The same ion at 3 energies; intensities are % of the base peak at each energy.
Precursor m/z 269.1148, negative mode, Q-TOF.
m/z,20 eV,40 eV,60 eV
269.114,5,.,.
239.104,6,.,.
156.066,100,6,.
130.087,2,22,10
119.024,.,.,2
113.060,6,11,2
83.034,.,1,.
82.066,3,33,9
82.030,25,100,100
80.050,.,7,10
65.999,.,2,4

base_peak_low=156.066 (C7H10NO3-); base_peak_high=82.030 (C4H4NO-)
adduct: [M-H]-
fragments: 156.066 C7H10NO3-; 130.087 C6H12NO2-; 113.060 C6H9O2-; 82.066 C5H8N-; 82.030 C4H4NO-
formula: C12H18N2O5
smiles: CCCCC(NC(=O)c1c(CO)noc1C)C(=O)O
